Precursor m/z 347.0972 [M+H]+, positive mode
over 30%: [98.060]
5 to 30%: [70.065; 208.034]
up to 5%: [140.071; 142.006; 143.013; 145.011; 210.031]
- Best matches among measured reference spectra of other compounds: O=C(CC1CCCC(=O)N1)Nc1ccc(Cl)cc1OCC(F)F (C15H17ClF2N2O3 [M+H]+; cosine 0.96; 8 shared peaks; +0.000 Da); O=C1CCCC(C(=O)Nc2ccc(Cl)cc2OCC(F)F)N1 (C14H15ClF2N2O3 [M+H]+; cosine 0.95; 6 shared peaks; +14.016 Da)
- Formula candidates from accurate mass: C16H21ClFO3P (-0.5 ppm), C15H17ClF2N2O3 (+1.0 ppm), C9H20FN4O5PS (+6.7 ppm); 99 CHNOPSFCl formulas within 10 ppm
- Composition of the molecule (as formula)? C15H17ClF2N2O3
- Assign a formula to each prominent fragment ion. 208.034 C8H9ClF2NO+, 98.060 C5H8NO+, 70.065 C4H8N+
- SMILES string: O=C(CC1CCCC(=O)N1)Nc1cccc(Cl)c1OCC(F)F
- MS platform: Bruker timsTOF Pro 2
- Energy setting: 40 eV
- CCS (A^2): 179.1
